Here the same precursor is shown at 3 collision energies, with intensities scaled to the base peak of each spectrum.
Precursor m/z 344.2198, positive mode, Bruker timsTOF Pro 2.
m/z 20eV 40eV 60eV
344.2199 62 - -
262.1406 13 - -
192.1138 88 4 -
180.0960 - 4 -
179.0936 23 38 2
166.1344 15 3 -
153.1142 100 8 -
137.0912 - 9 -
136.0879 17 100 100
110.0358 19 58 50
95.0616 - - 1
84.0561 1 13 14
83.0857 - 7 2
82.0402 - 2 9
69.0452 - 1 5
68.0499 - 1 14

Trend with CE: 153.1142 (C7H13N4+) dominant early, 136.0879 (C7H10N3+) dominant late.
1. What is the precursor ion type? [M+H]+
2. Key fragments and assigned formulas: 262.1406 C11H16N7O+, 192.1138 C10H14N3O+, 179.0936 C8H11N4O+, 166.1344 C9H16N3+, 153.1142 C7H13N4+, 136.0879 C7H10N3+, 110.0358 C4H4N3O+, 84.0561 C3H6N3+
3. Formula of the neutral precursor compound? C17H25N7O
4. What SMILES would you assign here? c1(NC(=O)NC2CCCn3nc(C)nc32)ccnn1C1CCCCC1
